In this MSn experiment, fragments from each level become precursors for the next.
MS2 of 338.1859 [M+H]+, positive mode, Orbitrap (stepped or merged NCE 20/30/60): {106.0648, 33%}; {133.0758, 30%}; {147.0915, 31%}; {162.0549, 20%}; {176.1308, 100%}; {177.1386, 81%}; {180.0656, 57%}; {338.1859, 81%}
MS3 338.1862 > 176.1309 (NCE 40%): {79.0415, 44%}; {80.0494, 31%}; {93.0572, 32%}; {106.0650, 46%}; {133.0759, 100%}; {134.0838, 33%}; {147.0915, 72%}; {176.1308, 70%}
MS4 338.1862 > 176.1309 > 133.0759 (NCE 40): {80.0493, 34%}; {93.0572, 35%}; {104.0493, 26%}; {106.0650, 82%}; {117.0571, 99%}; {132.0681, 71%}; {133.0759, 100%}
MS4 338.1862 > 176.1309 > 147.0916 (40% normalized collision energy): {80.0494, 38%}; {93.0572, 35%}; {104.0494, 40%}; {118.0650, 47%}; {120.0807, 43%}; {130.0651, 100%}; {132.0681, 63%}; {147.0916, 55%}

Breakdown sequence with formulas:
C20H24N3O2+ -(C9H8NO2)-> C11H16N2+ -(C3H7)-> C8H9N2+
C20H24N3O2+ -(C9H8NO2)-> C11H16N2+ -(C2H5)-> C9H11N2+
Q: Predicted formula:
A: C20H23N3O2
Q: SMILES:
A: O=C(c1ccc(C2CC2)[nH]c1=O)N1CCCCCC1c1ccncc1
